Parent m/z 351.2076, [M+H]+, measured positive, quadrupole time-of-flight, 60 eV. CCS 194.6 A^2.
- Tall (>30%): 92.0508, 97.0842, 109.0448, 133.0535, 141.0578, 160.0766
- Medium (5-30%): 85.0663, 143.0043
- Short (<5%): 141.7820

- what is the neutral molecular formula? C19H27FN2O3
- SMILES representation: CC(C)C(c1ccc(F)cc1)N(C)C(=O)CN1CCCCC(O)C1=O
